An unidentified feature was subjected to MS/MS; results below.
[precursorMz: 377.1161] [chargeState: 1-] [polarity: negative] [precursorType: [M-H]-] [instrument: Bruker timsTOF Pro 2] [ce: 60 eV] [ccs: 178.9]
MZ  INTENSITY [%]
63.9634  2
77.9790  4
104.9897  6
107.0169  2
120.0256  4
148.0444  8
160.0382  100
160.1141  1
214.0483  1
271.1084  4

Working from [M-H]-: M = 377.1161 + 1.0073 = 378.1234 Da.
formula_candidates=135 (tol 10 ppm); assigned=C16H21F3N2O3S; error=+2.3 ppm; rdbe=6
Sub-formulas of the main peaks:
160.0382 C7H5F3N-, loss of C9H15NO3S
148.0444 C5H10NO2S-, loss of C11H10F3NO
120.0256 C7H3FN-, loss of C9H17F2NO3S
104.9897 C2H3NO2S-, loss of C14H17F3NO
77.9790 CH2O2S-, loss of C15H18F3N2O
Annotation: CCCS(=O)(=O)N1CCCC(C(=O)Nc2cccc(C(F)(F)F)c2)C1, C16H21F3N2O3S
